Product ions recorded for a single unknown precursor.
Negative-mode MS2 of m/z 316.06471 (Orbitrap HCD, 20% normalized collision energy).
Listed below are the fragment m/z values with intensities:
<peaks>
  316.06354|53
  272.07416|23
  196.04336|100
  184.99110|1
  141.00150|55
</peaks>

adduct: [M-H]-
formula: C16H15NO4S
groups: carboxylic acid, sulfonamide, benzene ring
smiles: O=C(O)c1cccc(S(=O)(=O)N2CCc3ccccc3C2)c1
